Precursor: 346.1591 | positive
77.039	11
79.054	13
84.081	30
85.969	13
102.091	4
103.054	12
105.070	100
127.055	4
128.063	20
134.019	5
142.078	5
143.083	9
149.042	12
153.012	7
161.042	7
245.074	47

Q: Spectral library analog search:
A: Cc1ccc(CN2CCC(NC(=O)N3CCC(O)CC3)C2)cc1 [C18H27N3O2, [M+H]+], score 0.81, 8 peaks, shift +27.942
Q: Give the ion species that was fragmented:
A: [M+H]+
Q: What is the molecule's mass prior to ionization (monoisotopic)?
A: 345.1511
Q: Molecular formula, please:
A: C18H23N3O2S
Q: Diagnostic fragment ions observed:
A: 84.081 = tetrahydropyridinium (piperidine type), 77.039 = phenyl
Q: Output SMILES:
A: c1ccc(Cc2sc(NC(=O)N3CCC(O)CC3)nc2C)cc1C
Q: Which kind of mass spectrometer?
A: Bruker timsTOF Pro 2
Q: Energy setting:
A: 60 eV
Q: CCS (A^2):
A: 191.9
